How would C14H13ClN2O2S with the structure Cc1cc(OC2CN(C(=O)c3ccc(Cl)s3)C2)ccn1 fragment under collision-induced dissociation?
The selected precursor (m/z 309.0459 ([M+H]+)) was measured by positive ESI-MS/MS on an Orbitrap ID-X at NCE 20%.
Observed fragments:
Large (> 30 %)	199.993 [C8H7ClNOS+], 144.951 [C5H2ClOS+]
Medium (5–30 %)	309.046 [C14H14ClN2O2S+], 254.004, 157.983 [C6H5ClNS+]
Small (≤ 5 %)	110.060 [C6H8NO+], 169.983 [C7H5ClNS+]
